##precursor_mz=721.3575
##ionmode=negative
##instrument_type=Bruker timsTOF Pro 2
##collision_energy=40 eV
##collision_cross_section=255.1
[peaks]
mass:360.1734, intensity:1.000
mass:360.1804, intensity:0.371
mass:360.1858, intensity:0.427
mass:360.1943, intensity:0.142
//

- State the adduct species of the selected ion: [2M-H]-
- What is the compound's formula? C19H27N3O2S
- Ring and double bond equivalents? 8
